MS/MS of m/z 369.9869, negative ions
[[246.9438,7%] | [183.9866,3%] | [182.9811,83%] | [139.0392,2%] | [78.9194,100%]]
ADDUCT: [M-H]-
FORMULA: C13H14BrN3O3S
GROUPS: sulfone; benzene ring; aryl bromide
SMILES: C=CCn1c(S(=O)(=O)Cc2ccc(Br)cc2C)n[nH]c1=O
INSTRUMENT: Bruker timsTOF Pro 2
COLLISION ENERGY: 40 eV
CCS: 171.5
